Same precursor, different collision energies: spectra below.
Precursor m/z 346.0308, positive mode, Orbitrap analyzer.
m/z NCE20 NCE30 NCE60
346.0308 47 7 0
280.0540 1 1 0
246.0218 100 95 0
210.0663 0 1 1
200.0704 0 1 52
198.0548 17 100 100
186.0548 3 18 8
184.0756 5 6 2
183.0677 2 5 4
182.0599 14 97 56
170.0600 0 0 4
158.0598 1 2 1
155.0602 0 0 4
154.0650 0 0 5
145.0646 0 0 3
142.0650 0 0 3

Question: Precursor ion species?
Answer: [M+H]+
Question: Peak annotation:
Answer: 246.0218 C12H8NO3S+, 182.0599 C12H8NO+
Question: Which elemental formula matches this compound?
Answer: C15H11N3O3S2
Question: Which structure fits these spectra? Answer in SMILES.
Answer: CN1C(=O)c2cccc3c(S(=O)(=O)Nc4nccs4)ccc1c23
Question: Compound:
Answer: 1-methyl-2-oxo-N-(1,3-thiazol-2-yl)-1,2-dihydrobenzo[cd]indole-6-sulfonamide
